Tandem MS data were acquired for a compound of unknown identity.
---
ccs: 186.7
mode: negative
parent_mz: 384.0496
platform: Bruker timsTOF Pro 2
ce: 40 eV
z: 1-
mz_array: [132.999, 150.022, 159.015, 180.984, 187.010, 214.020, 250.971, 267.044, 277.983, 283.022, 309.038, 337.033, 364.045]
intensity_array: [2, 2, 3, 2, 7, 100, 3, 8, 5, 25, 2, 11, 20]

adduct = [M-H]-
formula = C15H16FN3O4S2
smiles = O=C(Cc1cscn1)Nc1cc(S(=O)(=O)N2CCOCC2)ccc1F
